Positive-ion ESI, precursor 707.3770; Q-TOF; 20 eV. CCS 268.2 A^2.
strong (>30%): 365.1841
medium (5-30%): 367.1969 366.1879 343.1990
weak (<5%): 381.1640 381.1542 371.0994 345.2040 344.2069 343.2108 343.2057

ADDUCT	[2M+Na]+
FORMULA	C20H26N2O3
FRAGMENTS	365.1841 C20H26N2NaO3+
